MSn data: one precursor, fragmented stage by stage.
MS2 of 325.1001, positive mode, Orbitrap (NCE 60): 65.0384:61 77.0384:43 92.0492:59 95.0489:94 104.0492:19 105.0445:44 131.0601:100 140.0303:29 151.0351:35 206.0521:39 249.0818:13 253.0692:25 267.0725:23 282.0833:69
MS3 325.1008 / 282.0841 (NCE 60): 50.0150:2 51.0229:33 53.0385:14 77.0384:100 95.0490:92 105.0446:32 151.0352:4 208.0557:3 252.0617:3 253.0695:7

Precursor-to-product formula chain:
C16H11F2N6+, minus HN3 gives C16H10F2N3+
Adduct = [M+H]+
Formula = C16H10F2N6
Smiles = Fc1cc(F)cc(-c2[nH]ncc2-c2nnnn2-c2ccccc2)c1
